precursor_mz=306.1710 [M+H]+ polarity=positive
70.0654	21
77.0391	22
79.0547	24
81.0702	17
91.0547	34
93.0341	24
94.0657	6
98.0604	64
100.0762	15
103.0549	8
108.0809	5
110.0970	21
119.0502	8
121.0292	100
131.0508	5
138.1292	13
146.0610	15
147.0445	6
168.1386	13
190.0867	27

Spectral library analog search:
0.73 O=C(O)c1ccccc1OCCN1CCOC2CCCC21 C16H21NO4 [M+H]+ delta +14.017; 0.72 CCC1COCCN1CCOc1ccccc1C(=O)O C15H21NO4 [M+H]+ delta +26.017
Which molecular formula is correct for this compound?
C17H23NO4
Neutral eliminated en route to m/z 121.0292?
C10H19NO2
Diagnostic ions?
100.0762 = methylene-morpholinium; 77.0391 = phenyl
Structural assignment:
O=C(O)c1ccccc1OCCN1CCOC2CCCCC21
Give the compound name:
2-[2-(octahydro-2H-1,4-benzoxazin-4-yl)ethoxy]benzoic acid
Which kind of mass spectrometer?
Bruker timsTOF Pro 2
Collision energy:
60 eV
Collision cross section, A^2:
167.5
